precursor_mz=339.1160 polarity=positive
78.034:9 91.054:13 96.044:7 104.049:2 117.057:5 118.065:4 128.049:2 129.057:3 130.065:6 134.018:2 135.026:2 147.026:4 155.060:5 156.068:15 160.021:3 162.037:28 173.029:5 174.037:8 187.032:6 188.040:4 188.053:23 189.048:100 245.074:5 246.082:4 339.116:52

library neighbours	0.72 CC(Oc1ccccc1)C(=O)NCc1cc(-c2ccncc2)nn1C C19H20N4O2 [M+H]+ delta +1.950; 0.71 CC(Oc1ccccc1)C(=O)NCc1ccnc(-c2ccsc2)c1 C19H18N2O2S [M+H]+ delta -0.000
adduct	[M+H]+
formula	C19H18N2O2S
fragments	189.048 C10H9N2S+; 162.037 C9H8NS+; 91.054 C7H7+
smiles	c1c(CNC(=O)C(C)Oc2ccccc2)cncc1-c1cccs1
instrument	Orbitrap ID-X, MSn scans merged into one pseudo-MS2
collision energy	merged NCE 20/40/45/60
